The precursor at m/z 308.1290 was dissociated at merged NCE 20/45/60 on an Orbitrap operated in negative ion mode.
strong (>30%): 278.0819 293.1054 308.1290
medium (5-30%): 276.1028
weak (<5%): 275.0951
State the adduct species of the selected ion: [M-H]-
What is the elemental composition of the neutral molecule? C19H19NO3
Resolved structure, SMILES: COc1ccc2c(=O)c(-c3c(C)cc(C)cc3C)c(O)[nH]c2c1
